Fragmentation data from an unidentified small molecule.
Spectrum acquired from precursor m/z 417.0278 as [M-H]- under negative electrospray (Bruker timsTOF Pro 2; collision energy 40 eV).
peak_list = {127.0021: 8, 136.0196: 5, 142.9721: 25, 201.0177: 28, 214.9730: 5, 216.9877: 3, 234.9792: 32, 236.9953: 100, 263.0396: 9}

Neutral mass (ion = [M-H]-): 417.0278 + 1.0073 = 418.0351 Da.
Within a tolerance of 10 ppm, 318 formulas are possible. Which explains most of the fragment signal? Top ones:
C11H9F2N8O6P 0.0 ppm, 100%
C12H9ClF2N8O5 -0.4 ppm, 100%
C18H15ClF3O4P +0.5 ppm, 100%
C13H15N4O8PS +0.6 ppm, 100%
C20H13ClF2N2O2S -0.9 ppm, 100%
Coverage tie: C20H13ClF2N2O2S and C11H9F2N8O6P. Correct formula C20H13ClF2N2O2S, mass error -0.9 ppm, RDBE 14.
Peak-by-peak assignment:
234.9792 C12H5ClFS-, loss of C8H7FN2O2
201.0177 C12H6FS-, loss of C8H6ClFN2O2
127.0021 C6H4FS-, loss of C14H8ClFN2O2
All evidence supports C20H13ClF2N2O2S with the connectivity NC(=O)c1cc(NC(=O)c2c(F)cccc2Sc2ccc(Cl)cc2)ccc1F.
